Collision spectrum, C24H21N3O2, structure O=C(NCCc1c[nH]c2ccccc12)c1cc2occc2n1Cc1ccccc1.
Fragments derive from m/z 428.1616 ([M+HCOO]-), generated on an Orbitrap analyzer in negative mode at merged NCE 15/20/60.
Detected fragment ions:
pk 382.153 100;
pk 44.998 39;
pk 41.998 47 CNO-
